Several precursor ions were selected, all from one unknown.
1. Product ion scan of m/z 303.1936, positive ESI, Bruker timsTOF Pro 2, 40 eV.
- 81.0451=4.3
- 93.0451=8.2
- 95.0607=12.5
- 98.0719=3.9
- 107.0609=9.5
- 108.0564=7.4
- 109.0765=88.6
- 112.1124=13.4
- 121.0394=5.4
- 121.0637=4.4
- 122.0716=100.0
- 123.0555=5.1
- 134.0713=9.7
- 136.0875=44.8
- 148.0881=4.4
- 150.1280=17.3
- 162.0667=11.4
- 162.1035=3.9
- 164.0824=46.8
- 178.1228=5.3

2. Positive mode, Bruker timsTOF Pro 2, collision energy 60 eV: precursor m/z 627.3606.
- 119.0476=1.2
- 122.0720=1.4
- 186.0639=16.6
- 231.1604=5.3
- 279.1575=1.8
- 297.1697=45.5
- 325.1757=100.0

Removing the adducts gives 302.1863 from 303.1936 as [M+H]+; 302.1857 from 627.3606 as [2M+Na]+.
FORMULA	C15H22N6O
FRAGMENTS	from the [2M+Na]+ precursor, 325.1757 C15H22N6NaO+, 186.0639 C8H9N3NaO+
SMILES	n1(-c2ccn(C)n2)nnc(C(=O)N2CC(C)(C)CC2C)c1C
